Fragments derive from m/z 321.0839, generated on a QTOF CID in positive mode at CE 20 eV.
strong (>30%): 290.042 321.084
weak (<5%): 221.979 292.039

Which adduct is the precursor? [M+H]+. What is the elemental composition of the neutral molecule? C13H18ClFN2O2S. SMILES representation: c1(Cl)ccc(F)cc1S(=O)(=O)N1CCC(CNC)CC1.
